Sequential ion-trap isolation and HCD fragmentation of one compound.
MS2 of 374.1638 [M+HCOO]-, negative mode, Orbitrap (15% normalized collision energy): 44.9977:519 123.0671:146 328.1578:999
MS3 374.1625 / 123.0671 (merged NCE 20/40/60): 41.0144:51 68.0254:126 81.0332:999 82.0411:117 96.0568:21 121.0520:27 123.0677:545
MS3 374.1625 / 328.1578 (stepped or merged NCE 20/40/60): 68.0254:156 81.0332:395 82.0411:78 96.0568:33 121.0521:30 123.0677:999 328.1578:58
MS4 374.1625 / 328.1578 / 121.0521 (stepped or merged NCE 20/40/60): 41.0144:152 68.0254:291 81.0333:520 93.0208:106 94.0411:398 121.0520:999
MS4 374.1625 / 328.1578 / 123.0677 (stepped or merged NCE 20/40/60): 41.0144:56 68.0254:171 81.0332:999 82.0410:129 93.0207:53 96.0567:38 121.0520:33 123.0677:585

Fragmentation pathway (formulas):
C18H21FN5O3-, minus C13H14FNO3 gives C5H7N4-
C18H21FN5O3-, minus CH2O2 gives C17H19FN5O-, minus C12H14FNO gives C5H5N4-
C18H21FN5O3-, minus CH2O2 gives C17H19FN5O-, minus C12H12FNO gives C5H7N4-
1. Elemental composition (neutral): C17H20FN5O
2. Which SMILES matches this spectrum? O=C(NCC1(Cc2ccc(F)cc2)CC1)N1CCn2ncnc2C1
